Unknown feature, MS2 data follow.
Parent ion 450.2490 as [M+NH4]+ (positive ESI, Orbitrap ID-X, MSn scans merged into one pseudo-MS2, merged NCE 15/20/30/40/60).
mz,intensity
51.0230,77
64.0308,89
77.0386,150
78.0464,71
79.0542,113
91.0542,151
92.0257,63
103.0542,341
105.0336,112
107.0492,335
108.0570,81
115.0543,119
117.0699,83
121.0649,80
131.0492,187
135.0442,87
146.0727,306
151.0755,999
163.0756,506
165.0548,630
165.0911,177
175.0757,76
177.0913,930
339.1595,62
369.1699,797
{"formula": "C24H32O7", "smiles": "COCC(Cc1ccc(OC)c(OC)c1)C(COC)Cc1cc(OC)c2c(c1)OCO2", "name": "Niranthin", "main_genus": "Phyllanthus"}
